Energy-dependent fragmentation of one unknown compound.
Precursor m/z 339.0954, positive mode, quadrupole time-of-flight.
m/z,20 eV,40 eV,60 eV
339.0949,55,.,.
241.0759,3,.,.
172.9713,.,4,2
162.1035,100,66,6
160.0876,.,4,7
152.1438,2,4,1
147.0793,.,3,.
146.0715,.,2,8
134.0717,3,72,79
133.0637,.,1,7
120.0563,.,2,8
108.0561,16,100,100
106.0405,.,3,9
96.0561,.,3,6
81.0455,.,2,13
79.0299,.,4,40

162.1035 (C9H12N3+) is most intense at low collision energy but is overtaken by 108.0561 (C5H6N3+) at high collision energy.
Adduct: [M+H]+
Fragments: 162.1035 C9H12N3+; 134.0717 C7H8N3+; 108.0561 C5H6N3+; 81.0455 C4H5N2+; 79.0299 C4H3N2+
Formula: C14H18N4O2S2
Smiles: Cc1ccc(S(=O)(=O)NC2CCN(c3ncccn3)CC2)s1
Name: 5-methyl-N-[1-(pyrimidin-2-yl)piperidin-4-yl]thiophene-2-sulfonamide
